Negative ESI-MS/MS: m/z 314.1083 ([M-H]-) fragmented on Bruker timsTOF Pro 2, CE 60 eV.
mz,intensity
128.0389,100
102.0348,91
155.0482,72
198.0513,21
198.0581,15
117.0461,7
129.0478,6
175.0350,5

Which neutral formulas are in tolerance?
C15H17N5OS (+0.6 ppm), C12H24ClFNO3P (-3.4 ppm), C9H17ClF3N7 (-9.6 ppm); 41 CHNOPSFCl formulas within 10 ppm
What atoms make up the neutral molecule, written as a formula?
C15H17N5OS
What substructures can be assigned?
nitrile, urea, benzene ring
Inferred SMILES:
O=C(Nc1nc(CCC)ns1)N(C)Cc1ccc(C#N)cc1
